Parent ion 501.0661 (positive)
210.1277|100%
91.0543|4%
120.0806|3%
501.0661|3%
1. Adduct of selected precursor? [M+H]+
2. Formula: C23H21IN2O3
3. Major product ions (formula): 210.1277 C15H16N+, 120.0806 C8H10N+, 91.0543 C7H7+
4. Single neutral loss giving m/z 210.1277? C8H6INO3
5. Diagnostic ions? 120.0806 = phenylalanine immonium; 91.0543 = benzyl/tropylium
6. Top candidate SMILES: O=C(O)c1cc(I)ccc1NC(=O)C(Cc1ccccc1)NCc1ccccc1
7. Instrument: Orbitrap ID-X
8. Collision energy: NCE 20%
